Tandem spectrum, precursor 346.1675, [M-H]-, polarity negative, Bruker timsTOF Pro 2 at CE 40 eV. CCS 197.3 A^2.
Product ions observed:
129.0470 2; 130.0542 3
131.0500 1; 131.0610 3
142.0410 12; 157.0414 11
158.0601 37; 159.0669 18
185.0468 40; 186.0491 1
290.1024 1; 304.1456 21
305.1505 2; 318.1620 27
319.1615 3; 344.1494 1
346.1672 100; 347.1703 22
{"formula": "C20H21N5O", "groups": "amide; aniline nitrogen; benzene ring; piperidine", "smiles": "O=C(Nc1ccc(-c2nnc[nH]2)cc1)c1ccc(N2CCCCC2)cc1"}
